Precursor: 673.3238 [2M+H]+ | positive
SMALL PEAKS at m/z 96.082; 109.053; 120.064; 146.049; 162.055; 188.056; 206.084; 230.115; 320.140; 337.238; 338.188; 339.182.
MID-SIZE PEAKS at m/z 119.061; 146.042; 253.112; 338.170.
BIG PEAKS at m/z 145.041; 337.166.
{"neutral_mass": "336.1586", "formula": "C19H20N4O2", "fragments": "337.166 C19H21N4O2+; 162.055 C9H8NO2+; 146.049 C8H6N2O+; 145.041 C8H5N2O+; 119.061 C7H7N2+", "smiles": "n1cc(C(=O)Nc2ccc(NC(=O)CC(C)C)cc2)c2ccccn12", "name": "N-[4-(3-methylbutanamido)phenyl]pyrazolo[1,5-a]pyridine-3-carboxamide", "instrument": "Bruker timsTOF Pro 2", "collision_energy": "60 eV", "ccs": "265.4"}
